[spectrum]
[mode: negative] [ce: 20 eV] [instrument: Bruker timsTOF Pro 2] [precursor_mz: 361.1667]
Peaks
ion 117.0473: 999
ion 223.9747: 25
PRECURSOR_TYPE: [M-H]-. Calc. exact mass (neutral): 362.1743. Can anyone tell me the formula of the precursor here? C21H21N4O2-. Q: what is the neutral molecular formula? C21H22N4O2. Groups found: amide; lactam; benzene ring; imidazole. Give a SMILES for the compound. CCN1C(=O)CCc2cc(NC(=O)CCn3cnc4ccccc43)ccc21.
